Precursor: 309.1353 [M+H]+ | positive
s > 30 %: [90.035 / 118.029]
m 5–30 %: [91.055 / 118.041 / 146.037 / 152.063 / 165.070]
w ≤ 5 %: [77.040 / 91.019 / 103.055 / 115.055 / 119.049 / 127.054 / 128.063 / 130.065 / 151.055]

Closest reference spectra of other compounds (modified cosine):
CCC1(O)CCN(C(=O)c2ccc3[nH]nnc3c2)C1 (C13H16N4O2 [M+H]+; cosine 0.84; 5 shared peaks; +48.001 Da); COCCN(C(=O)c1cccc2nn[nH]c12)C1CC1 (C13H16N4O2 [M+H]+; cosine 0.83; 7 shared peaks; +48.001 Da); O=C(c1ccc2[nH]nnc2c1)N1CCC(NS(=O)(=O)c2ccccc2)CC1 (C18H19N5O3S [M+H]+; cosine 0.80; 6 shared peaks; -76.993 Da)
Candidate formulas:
C17H16N4O2 (+2.3 ppm), C17H24OS2 (+3.8 ppm), C11H18F2N4O4 (-5.2 ppm), C16H20O6 (+6.6 ppm); 36 CHNOPSFCl formulas within 10 ppm
Neutral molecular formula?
C17H16N4O2
Can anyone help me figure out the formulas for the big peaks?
146.037 C7H4N3O+, 118.041 C6H4N3+, 91.055 C7H7+
What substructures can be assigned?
amide; benzene ring; morpholine
Annotation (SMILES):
O=C(c1ccc2[nH]nnc2c1)N1CCOC(c2ccccc2)C1
Which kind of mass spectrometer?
Bruker timsTOF Pro 2
Energy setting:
60 eV
CCS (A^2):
176.5
